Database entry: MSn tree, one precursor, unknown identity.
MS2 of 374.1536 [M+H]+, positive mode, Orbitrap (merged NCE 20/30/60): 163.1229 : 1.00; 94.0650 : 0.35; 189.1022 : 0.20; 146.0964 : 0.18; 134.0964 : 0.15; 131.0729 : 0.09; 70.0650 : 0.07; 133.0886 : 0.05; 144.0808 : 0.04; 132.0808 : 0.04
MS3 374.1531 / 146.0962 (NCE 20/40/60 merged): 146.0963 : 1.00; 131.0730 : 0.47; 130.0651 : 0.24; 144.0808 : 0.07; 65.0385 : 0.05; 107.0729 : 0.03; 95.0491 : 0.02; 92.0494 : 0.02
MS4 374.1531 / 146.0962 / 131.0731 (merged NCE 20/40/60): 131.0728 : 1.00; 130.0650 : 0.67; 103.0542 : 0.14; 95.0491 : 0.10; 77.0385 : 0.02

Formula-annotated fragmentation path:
C19H24N3O3S+, minus C9H12N2O3S gives C10H12N+, minus CH3 gives C9H9N+
Question: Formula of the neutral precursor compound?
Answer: C19H23N3O3S
Question: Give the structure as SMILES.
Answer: c1ccc(C)nc1C1CCCN1C(=O)NCc1ccc(S(C)(=O)=O)cc1
